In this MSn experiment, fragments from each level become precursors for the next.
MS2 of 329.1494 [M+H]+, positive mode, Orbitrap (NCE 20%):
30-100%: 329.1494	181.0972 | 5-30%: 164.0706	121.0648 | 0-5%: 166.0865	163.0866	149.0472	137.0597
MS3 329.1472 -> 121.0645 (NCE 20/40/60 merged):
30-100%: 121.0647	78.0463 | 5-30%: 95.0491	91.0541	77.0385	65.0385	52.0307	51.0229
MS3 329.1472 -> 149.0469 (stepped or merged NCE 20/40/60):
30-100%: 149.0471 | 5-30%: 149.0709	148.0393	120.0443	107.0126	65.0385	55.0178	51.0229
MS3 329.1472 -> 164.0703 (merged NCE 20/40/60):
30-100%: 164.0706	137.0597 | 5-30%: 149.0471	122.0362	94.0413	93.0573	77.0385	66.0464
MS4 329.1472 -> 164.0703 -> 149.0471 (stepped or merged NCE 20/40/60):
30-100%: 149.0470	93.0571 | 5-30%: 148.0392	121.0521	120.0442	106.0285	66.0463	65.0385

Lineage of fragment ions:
C18H21N2O4+ -(C10H12N2O3)-> C8H9O+
C18H21N2O4+ -(C10H14NO2)-> C8H7NO2+
C18H21N2O4+ -(C9H11NO2)-> C9H10NO2+ -(CH3)-> C8H7NO2+
Q: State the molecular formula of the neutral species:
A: C18H20N2O4
Q: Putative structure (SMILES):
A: COc1ccc(CC(=O)NN=Cc2cccc(OC)c2OC)cc1
